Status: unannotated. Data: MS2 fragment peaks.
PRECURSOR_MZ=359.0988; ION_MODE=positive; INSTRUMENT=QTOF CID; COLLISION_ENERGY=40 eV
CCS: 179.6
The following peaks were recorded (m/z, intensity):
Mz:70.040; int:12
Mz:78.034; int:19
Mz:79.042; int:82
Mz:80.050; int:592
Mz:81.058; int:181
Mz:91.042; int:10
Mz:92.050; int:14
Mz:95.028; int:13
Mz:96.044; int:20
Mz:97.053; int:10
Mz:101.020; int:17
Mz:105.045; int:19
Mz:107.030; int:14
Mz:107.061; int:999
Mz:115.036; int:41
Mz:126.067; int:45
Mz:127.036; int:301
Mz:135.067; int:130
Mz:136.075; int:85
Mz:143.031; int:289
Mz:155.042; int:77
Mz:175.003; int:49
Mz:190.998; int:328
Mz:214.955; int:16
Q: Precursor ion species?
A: [M+H]+
Q: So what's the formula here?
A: C14H16F2N4O3S
Q: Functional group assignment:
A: methoxy, sulfonamide, benzene ring, pyrrolidine, aryl fluoride
Q: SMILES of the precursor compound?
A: COC1CN(S(=O)(=O)c2cc(C)c(F)cc2F)CC1c1c[nH]nn1
